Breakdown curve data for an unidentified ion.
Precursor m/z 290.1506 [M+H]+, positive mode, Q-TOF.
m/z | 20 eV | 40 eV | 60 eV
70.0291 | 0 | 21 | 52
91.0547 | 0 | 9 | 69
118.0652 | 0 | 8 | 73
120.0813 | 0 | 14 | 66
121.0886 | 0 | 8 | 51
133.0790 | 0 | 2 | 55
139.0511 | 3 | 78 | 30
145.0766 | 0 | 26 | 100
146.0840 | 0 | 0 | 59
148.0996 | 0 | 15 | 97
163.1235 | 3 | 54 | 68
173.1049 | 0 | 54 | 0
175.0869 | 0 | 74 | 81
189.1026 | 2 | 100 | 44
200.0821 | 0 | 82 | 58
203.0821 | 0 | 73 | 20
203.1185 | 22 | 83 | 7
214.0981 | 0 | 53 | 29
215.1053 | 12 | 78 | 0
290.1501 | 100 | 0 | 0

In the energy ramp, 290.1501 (C15H20N3O3+) starts as the base peak and 145.0766 (C9H9N2+) ends as it.
Fragments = 214.0981 C12H12N3O+; 203.1185 C12H15N2O+; 203.0821 C11H11N2O2+; 189.1026 C11H13N2O+; 175.0869 C10H11N2O+; 163.1235 C10H15N2+; 148.0996 C9H12N2+; 146.0840 C9H10N2+
Formula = C15H19N3O3
Smiles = COc1cc(C(=O)N(C)c2ccc(C)c(N(C)C)c2)on1
